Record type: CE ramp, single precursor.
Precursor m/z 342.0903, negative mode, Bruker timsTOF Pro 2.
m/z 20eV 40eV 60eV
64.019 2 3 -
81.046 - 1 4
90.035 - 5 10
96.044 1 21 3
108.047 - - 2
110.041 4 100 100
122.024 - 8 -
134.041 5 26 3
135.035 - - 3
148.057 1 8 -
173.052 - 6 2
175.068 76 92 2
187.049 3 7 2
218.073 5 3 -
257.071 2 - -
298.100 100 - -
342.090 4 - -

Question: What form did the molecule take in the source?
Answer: [M-H]-
Question: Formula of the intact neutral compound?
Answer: C17H14FN3O4
Question: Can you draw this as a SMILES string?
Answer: N(Cc1ccc(C(=O)O)o1)C(=O)c1cnn(-c2ccc(F)cc2)c1C
